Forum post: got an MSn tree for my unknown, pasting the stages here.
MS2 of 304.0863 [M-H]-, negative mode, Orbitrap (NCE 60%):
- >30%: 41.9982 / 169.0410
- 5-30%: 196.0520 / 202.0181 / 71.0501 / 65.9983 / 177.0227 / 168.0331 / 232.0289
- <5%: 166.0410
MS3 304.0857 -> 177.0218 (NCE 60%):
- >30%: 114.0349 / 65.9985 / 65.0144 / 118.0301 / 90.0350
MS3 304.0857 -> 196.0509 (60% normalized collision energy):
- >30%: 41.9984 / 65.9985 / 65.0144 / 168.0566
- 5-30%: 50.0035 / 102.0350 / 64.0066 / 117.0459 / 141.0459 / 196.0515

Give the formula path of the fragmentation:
C15H15ClN3O2- -(C6H9NO2)-> C9H6ClN2-
C15H15ClN3O2- -(C4H9ClO)-> C11H6N3O-
Formula: C15H16ClN3O2
Smiles: CCC1(O)CN(C(=O)c2cn[nH]c2-c2ccccc2Cl)C1
